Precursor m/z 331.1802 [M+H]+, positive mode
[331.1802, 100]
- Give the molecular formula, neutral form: C22H22N2O
- Instrument: Orbitrap ID-X
- CE: 20% (normalized)
